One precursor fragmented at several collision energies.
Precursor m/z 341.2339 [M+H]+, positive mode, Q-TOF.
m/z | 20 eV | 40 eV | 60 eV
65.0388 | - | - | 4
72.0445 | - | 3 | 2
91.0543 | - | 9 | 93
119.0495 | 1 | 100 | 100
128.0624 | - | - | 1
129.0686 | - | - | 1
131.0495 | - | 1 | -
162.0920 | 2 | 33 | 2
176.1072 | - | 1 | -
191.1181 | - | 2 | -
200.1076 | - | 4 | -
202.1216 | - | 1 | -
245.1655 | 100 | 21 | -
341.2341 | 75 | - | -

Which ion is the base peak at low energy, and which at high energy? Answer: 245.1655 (C15H21N2O+) and 119.0495 (C8H7O+), respectively.
Fragments: 245.1655 C15H21N2O+, 162.0920 C10H12NO+, 119.0495 C8H7O+, 91.0543 C7H7+
Formula: C20H28N4O
Smiles: Cc1cc(C)n(CC2CCCN2Cc2cccc(C(=O)N(C)C)c2)n1
